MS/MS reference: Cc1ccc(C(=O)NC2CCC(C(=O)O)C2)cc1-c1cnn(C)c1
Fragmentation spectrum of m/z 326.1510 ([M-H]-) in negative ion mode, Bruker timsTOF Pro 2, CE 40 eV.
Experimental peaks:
# INTENSE (30-100%)
171.092 326.150
# MODERATE (5-30%)
111.045 144.082 214.099 240.126 282.161
# FAINT (0-5%)
255.151
Ion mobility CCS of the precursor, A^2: 244.2
